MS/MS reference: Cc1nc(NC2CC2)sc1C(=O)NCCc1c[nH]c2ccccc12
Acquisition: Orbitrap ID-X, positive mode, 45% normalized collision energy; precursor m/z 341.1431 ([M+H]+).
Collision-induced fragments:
181.043 | 100 [C8H9N2OS+]; 144.081 | 26 [C10H10N+]; 140.017 | 16 [C6H6NOS+]; 115.033 | 15 [C4H7N2S+]; 155.064 | 13 [C7H11N2S+]; 73.011 | 10
153.048 | 8 [C7H9N2S+]; 210.070 | 8 [C9H12N3OS+]
